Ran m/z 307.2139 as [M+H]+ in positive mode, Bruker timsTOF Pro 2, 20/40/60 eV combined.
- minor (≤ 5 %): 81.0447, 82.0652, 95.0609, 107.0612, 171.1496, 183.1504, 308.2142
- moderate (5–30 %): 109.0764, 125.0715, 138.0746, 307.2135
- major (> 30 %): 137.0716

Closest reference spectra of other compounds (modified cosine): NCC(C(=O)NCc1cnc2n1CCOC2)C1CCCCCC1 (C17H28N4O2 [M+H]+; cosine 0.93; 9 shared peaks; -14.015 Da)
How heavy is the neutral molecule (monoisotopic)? 306.2056
Molecular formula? C16H26N4O2
Assign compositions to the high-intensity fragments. 137.0716 C7H9N2O+; 125.0715 C6H9N2O+; 109.0764 C6H9N2+
Total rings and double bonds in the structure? 6
What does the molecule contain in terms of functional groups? amide, tertiary amine, piperazine, imidazole
Predicted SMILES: C(c1cnc2n1CCOC2)N1CCN(C(=O)C(C)(C)C)CC1
